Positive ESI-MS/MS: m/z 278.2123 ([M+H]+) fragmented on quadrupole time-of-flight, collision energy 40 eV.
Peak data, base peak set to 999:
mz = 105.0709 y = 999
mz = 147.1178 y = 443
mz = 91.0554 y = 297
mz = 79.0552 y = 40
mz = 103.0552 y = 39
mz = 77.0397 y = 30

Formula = C17H27NO2
Name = 4-[({[4-(2-methylpropyl)phenyl]methyl}amino)methyl]oxan-4-ol
Smiles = c1cc(CC(C)C)ccc1CNCC1(O)CCOCC1
